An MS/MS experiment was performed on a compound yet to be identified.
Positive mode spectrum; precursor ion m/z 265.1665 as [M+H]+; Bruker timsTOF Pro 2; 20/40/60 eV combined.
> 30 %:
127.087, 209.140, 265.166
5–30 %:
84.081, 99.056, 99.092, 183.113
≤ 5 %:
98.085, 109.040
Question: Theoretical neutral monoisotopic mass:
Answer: 264.1586
Question: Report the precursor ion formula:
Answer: C13H21N4O2+
Question: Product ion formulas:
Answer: 209.140 C10H17N4O+, 127.087 C6H11N2O+, 99.092 C5H11N2+, 98.085 C5H10N2+, 84.081 C5H10N+
Question: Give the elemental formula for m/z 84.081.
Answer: C5H10N+
Question: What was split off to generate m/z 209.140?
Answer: C3H4O
Question: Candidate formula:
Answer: C13H20N4O2
Question: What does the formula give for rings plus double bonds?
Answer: 6
Question: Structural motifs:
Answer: amide
Question: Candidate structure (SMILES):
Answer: n1c(C2CC2)noc1N1CCCN(C(=O)CC)CC1
